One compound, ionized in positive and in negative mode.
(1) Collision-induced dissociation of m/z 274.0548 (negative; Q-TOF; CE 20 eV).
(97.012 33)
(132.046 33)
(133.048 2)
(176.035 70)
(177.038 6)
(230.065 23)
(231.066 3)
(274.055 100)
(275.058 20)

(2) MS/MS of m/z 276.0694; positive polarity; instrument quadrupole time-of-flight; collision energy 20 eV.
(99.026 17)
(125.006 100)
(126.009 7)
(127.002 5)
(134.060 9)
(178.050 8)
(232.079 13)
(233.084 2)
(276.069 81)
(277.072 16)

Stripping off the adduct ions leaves 275.0621 from 274.0548 as [M-H]-, 275.0621 from 276.0694 as [M+H]+.
Formula: C14H13NO3S. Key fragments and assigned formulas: from the [M-H]- precursor, 230.065 C13H12NOS-, 176.035 C9H6NO3-, 132.046 C8H6NO-, 97.012 C5H5S-. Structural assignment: Cc1ccc(C(=O)Nc2ccc(C(=O)O)c(C)c2)s1.
